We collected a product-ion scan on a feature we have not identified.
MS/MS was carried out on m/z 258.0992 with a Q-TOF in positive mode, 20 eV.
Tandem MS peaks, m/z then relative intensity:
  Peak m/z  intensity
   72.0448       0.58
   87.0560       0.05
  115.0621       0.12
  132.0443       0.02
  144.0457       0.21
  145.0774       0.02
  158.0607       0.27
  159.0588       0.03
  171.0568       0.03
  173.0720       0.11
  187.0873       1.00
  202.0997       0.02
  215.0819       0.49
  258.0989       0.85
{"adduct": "[M+H]+", "neutral_mass": "257.0913", "precursor_ion": "C12H12N5O2+", "fragments": "72.0448 C3H6NO+", "formula": "C12H11N5O2", "rdbe": "10", "groups": "amide, benzene ring, furan", "smiles": "CNC(=O)Cn1nnc(-c2cc3ccccc3o2)n1"}
